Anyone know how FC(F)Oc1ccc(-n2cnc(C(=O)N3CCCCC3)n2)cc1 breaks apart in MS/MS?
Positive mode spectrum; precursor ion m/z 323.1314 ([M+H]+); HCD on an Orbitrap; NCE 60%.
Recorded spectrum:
       mz INTENSITY
  69.0697         5
  84.0806         5
 133.0396         2
 160.0504        13
 171.0364         2
 183.0364         5
 238.0426         3
 256.0527       100
 323.1309         2
